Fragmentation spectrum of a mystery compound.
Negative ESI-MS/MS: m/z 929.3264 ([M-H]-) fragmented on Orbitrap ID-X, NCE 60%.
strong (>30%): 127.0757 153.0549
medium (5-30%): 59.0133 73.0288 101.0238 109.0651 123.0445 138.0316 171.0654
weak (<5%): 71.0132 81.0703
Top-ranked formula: C42H58O23
SMILES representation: CC(=O)OCC1OC(OC(CC(=O)OCc2ccc(OC3OC(CO)C(O)C(O)C3O)cc2)(CC(C)C)C(=O)OCc2ccc(OC3OC(CO)C(O)C(O)C3O)cc2)C(O)C(O)C1O
What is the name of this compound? Gymnoside III
What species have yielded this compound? Gymnadenia conopsea
